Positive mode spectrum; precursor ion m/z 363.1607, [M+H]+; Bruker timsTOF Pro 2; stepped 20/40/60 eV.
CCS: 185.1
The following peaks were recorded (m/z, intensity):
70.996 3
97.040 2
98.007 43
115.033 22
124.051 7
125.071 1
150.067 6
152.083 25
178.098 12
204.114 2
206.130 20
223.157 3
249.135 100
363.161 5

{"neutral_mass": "362.1525", "precursor_ion": "C16H23N6O2S+", "fragments": "249.135 C12H17N4O2+, 206.130 C11H16N3O+, 178.098 C9H12N3O+, 152.083 C7H10N3O+, 150.067 C7H8N3O+, 124.051 C5H6N3O+, 115.033 C4H7N2S+, 98.007 C4H4NS+", "formula": "C16H22N6O2S", "rdbe": "9", "groups": "aniline nitrogen, urea, piperidine, thiazole", "smiles": "c1nc(CNC(=O)NC2CCN(c3nccn(CC)c3=O)CC2)cs1"}
